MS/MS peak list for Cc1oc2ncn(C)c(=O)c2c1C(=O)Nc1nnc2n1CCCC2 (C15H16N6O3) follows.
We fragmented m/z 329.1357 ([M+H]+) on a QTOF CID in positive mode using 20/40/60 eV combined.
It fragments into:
large (30-100%): 191.046 329.136
medium (5-30%): 139.098 150.020 271.084
small (0-5%): 209.056
